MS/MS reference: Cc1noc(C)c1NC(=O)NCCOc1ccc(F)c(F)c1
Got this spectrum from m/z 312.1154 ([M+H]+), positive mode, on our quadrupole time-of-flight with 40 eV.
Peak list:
# m/z|I
70.030|0.06
72.046|0.36
86.061|1.00
87.057|0.04
95.061|0.05
96.045|0.83
97.041|0.10
109.046|0.15
112.051|0.03
113.021|0.07
113.072|0.74
114.029|0.03
127.036|0.33
129.052|0.10
140.083|0.03
141.067|0.21
155.031|0.10
157.047|0.18
174.073|0.05
182.093|0.25
CCS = 173.8
